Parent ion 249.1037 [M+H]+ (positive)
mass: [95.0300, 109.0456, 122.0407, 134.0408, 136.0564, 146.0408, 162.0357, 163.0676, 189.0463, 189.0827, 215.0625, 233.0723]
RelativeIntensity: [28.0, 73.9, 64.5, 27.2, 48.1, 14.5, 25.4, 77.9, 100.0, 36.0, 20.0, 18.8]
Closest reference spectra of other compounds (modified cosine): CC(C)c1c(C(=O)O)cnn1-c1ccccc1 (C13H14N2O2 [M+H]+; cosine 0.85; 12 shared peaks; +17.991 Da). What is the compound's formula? C13H13FN2O2. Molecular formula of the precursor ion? C13H14FN2O2+. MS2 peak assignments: 189.0827 C11H10FN2+, 189.0463 C10H6FN2O+, 163.0676 C9H8FN2+, 109.0456 C7H6F+, 95.0300 C6H4F+. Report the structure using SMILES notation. CC(C)c1c(C(=O)O)cnn1-c1ccc(F)cc1. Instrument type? Bruker timsTOF Pro 2. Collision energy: 40 eV. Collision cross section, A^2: 154.0.
